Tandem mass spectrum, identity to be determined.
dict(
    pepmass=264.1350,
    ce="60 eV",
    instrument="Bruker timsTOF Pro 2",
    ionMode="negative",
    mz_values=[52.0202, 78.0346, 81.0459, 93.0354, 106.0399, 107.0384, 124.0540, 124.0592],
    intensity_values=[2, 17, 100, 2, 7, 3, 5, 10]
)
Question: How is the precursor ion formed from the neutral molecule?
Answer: [M-H]-
Question: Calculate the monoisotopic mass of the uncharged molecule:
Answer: 265.1426
Question: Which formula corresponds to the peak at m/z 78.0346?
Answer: C5H4N-
Question: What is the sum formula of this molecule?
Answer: C13H19N3O3
Question: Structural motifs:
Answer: carboxylic acid; amide; pyrazole
Question: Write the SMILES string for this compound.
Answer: Cc1cc(C(=O)NC2(CC(=O)O)CCCCC2)n[nH]1
